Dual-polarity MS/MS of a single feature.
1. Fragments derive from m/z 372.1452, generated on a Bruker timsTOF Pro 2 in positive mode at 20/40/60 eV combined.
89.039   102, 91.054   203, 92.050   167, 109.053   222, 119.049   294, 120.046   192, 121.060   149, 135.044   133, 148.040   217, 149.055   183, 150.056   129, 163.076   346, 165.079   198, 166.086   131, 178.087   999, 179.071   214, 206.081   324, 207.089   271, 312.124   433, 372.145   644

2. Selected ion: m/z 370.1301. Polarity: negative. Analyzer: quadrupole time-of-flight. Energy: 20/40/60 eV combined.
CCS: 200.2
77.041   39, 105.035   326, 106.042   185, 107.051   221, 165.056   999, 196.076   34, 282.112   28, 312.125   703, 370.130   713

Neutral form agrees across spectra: 371.1379 from 372.1452 as [M+H]+; 371.1374 from 370.1301 as [M-H]-.
Formula	C20H21NO6
Fragments	from the [M+H]+ precursor, 312.124 C18H18NO4+; 206.081 C11H12NO3+; 178.087 C10H12NO2+; 163.076 C10H11O2+; 119.049 C8H7O+
Smiles	COC(=O)Cc1ccc(OCC(=O)Nc2ccc3c(c2)OCCCO3)cc1
